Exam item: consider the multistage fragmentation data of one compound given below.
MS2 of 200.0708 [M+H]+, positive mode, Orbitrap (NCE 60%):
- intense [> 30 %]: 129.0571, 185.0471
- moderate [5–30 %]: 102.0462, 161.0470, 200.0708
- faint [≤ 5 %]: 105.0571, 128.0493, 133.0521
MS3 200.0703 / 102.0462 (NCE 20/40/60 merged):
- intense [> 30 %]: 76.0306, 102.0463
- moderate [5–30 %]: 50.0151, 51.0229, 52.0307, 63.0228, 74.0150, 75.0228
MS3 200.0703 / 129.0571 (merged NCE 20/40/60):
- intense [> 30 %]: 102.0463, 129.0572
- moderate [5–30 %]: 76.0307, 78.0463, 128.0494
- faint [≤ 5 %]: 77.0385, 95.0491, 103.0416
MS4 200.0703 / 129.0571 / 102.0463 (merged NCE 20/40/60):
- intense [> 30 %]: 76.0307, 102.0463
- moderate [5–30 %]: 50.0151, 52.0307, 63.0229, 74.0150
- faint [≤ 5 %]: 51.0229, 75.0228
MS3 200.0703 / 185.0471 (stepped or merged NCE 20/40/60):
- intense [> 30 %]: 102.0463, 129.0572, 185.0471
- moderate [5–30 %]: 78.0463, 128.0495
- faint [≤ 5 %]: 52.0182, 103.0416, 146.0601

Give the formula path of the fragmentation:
C12H10NO2+, minus CH3 gives C11H7NO2+
Identify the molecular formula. C12H9NO2. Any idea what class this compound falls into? Furanoquinolines. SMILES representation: COc1c2ccccc2nc2occc12. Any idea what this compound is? Dictamnine. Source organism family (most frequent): Rutaceae.
